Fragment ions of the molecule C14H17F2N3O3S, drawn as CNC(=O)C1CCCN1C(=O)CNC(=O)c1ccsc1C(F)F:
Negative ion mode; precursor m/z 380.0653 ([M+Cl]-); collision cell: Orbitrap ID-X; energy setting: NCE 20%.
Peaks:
44.9976 8
153.0662 3 C7H9N2O2-
304.0753 5
344.0883 100 C14H16F2N3O3S-
